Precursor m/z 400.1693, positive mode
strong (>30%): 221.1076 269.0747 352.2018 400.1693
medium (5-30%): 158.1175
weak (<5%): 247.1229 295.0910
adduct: [M+H]+
candidate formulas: C13H27ClFN7O2S (+0.2 ppm), C21H25N3O3S (+0.9 ppm), C16H20F3N7O2 (-2.6 ppm), C12H30N7O2PS2 (-5.0 ppm); 55 CHNOPSFCl formulas within 5 ppm
formula: C21H25N3O3S
precursor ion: C21H26N3O3S+
fragments: 352.2018 C21H26N3O2+; 295.0910 C17H15N2OS+; 269.0747 C15H13N2OS+; 221.1076 C15H13N2+; 158.1175 C8H16NO2+
smiles: [O-][S+]1c2ccccc2N=C(N2CCN(CCOCCO)CC2)c2ccccc21
name: Quetiapine Sulfoxide
instrument: Orbitrap ID-X
collision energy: 20% (normalized)
